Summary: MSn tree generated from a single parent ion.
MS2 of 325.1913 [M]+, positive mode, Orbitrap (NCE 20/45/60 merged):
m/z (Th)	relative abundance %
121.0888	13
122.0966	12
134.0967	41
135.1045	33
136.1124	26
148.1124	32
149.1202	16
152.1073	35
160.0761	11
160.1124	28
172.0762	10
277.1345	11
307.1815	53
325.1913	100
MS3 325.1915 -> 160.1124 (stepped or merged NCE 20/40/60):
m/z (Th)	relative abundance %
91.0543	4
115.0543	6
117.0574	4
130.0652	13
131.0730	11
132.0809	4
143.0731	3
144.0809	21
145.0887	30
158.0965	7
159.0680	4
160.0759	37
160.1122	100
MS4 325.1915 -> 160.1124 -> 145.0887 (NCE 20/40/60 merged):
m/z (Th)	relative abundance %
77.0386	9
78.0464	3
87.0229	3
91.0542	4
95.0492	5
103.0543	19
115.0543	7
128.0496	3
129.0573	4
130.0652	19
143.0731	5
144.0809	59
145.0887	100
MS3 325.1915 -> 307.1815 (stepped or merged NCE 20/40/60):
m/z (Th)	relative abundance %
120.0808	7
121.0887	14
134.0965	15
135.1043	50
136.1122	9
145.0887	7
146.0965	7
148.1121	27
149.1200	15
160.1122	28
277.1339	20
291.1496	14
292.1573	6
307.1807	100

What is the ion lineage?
C20H25N2O2+ -(C9H11NO2)-> C11H14N+ -(CH3)-> C10H11N+
C20H25N2O2+ -(H2O)-> C20H23N2O+
State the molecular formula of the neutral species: C20H25N2O2+. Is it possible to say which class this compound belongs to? Macroline alkaloids. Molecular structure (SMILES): C12Cc3c([nH]c4ccc(O)cc34)C3CC(C(=CC)C[N+]31C)C2CO. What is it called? Spegatrine.
